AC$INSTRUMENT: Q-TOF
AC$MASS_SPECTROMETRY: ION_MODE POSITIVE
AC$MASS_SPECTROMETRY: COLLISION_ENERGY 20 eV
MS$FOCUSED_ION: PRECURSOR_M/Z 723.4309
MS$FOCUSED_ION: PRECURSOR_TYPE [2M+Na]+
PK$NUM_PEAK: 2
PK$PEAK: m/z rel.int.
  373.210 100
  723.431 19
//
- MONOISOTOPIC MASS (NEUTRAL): 350.2206
- What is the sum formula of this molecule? C19H30N2O4
- Fragment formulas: 373.210 C19H30N2NaO4+
